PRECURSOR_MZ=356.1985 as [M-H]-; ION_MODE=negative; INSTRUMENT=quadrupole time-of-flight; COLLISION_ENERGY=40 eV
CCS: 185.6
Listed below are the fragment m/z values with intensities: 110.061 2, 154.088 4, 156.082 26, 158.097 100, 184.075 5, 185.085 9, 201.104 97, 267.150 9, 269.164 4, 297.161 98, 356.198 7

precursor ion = C20H26N3O3-
fragments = 297.161 C18H21N2O2-, 201.104 C12H13N2O-, 158.097 C11H12N-
formula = C20H27N3O3
rdbe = 9
groups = amide; benzene ring; indole
smiles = CCc1cccc2c(CC(=O)NC(CC(N)=O)C3CCOCC3)c[nH]c12
